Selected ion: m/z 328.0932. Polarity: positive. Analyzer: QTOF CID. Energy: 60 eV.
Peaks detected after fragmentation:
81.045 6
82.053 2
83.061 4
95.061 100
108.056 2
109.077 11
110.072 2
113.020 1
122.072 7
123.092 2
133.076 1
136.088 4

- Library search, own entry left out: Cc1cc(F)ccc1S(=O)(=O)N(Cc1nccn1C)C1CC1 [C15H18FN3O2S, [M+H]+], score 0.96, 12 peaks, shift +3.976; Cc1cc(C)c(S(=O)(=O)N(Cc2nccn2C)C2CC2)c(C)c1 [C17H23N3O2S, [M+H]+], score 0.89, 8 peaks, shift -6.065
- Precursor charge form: [M+H]+
- Identify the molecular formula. C14H15F2N3O2S
- Major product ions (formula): 122.072 C6H8N3+, 95.061 C5H7N2+, 83.061 C4H7N2+, 81.045 C4H5N2+
- What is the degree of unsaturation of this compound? 8
- Functional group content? sulfonamide; benzene ring; imidazole; aryl fluoride
- What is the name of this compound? N-cyclopropyl-2,5-difluoro-N-[(1-methyl-1H-imidazol-2-yl)methyl]benzene-1-sulfonamide
- Any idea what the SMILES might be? Cn1ccnc1CN(C1CC1)S(=O)(=O)c1cc(F)ccc1F
